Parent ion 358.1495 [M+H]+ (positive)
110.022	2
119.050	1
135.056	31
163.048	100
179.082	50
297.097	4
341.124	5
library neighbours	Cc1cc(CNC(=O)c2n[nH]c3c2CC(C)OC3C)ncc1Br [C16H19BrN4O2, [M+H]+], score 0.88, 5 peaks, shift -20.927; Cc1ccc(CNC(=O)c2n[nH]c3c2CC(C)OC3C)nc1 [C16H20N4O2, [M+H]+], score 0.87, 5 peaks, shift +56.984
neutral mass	357.1413
formula	C15H18F3N5O2
fragments	341.124 C15H16F3N4O2+, 297.097 C13H12F3N4O+, 179.082 C9H11N2O2+, 163.048 C6H6F3N2+
groups	amide; pyrazole; trifluoromethyl
smiles	CC1Cc2c(C(=O)NCc3cc(C(F)(F)F)n(C)n3)n[nH]c2C(C)O1
instrument	Bruker timsTOF Pro 2
collision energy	40 eV
ccs	182.7
